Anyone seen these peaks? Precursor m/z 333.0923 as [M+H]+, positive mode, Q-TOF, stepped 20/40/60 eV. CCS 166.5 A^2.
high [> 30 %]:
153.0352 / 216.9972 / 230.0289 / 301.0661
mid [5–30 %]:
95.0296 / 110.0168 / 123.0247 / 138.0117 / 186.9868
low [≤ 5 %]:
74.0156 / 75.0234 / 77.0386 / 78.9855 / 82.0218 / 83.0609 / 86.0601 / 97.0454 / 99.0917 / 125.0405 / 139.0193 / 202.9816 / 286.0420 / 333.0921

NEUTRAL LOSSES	CH4O (methanol) to 301.0661
FORMULA	C13H17FN2O5S
SMILES	C(=O)(OC)c1ccc(F)cc1S(=O)(=O)N(C)CC(=O)N(C)C
